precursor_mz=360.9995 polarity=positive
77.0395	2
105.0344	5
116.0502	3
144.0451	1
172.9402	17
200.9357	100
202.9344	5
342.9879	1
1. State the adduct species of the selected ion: [M+H]+
2. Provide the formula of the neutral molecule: C16H10BrFN2O2
3. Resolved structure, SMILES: O=C(Nc1cc(-c2ccccc2)on1)c1cc(F)ccc1Br
4. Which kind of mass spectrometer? Bruker timsTOF Pro 2
5. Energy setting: 40 eV
6. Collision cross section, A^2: 171.3
